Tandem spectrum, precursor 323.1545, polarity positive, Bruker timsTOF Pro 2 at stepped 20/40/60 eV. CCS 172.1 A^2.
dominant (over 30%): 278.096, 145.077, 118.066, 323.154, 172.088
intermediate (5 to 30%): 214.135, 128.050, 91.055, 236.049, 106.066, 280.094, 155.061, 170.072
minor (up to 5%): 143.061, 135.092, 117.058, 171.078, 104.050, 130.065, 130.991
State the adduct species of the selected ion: [M+H]+. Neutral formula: C15H22N4O2S. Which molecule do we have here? N-{2-[(dimethylamino)methyl]phenyl}-1-(propan-2-yl)-1H-imidazole-4-sulfonamide. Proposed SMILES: c1(S(=O)(=O)Nc2ccccc2CN(C)C)cn(C(C)C)cn1.
